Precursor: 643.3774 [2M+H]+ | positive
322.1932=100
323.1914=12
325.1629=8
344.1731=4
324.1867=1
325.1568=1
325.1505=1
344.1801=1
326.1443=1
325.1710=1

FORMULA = C17H24FN3O2
INSTRUMENT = Bruker timsTOF Pro 2
COLLISION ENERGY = 40 eV
CCS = 239.8
